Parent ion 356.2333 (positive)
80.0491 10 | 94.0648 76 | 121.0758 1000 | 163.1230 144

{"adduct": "[M+H]+", "candidate_formulas": "C21H29N3O2 (+0.1 ppm), C14H29N9S (-1.8 ppm), C18H33ClF3N (+1.9 ppm), C15H35Cl2N5 (-2.6 ppm), C18H30FN3O3 (-3.1 ppm); 14 CHNOPSFCl formulas within 5 ppm", "formula": "C21H29N3O2", "fragments": "163.1230 C10H15N2+; 121.0758 C7H9N2+; 94.0648 C6H8N+", "rdbe": "9", "groups": "amide; benzene ring; pyrazole", "smiles": "CC(C)Oc1cccc(CC(=O)NC2CCCc3cn(C(C)C)nc32)c1", "instrument": "Orbitrap ID-X", "collision_energy": "60% (normalized)"}
